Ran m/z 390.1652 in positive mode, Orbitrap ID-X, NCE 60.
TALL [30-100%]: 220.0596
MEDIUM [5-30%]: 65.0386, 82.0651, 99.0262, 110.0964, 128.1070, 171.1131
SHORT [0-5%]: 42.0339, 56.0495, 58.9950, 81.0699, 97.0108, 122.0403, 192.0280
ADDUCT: [M+H]+
PRECURSOR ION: C20H25FN3O2S+
FRAGMENTS: 220.0596 C12H11FNS+; 171.1131 C8H15N2O2+; 128.1070 C7H14NO+; 110.0964 C7H12N+; 82.0651 C5H8N+; 81.0699 C6H9+; 65.0386 C5H5+
FORMULA: C20H24FN3O2S
SMILES: CC(C)(NC(=O)OC1CN2CCC1CC2)c1csc(-c2ccc(F)cc2)n1
NAME: Ibiglustat
